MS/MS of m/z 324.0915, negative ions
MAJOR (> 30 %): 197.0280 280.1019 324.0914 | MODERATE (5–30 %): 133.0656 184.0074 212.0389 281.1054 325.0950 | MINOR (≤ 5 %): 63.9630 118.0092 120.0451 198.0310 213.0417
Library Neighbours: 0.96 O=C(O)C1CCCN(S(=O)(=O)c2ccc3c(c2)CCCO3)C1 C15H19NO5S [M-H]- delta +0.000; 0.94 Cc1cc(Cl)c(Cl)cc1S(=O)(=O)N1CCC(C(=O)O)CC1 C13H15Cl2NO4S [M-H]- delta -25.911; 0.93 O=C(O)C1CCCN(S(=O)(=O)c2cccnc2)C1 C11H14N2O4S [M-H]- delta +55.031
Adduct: [M-H]-
Neutral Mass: 325.0984
Candidate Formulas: C15H19NO5S (+1.2 ppm), C9H20N5O4PS (+4.4 ppm), C11H10F3N9 (-7.2 ppm); 58 CHNOPSFCl formulas within 10 ppm
Formula: C15H19NO5S
Precursor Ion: C15H18NO5S-
Smiles: CC1(C(=O)O)CCN(S(=O)(=O)c2ccc3c(c2)CCCO3)C1
Instrument: Bruker timsTOF Pro 2
Collision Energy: stepped 20/40/60 eV
Ccs: 169.2
